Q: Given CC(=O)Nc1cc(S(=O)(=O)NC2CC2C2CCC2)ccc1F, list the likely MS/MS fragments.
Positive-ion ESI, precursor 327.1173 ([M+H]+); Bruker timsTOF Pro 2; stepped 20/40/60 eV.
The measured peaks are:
strong (>30%): 110.041 152.052 216.013
medium (5-30%): 83.030 90.034 95.086 124.056 174.003 184.024 200.018 234.024 245.040
weak (<5%): 82.066 110.098 111.025 111.105 126.092 127.997 158.008 327.118
CCS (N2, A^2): 184.3
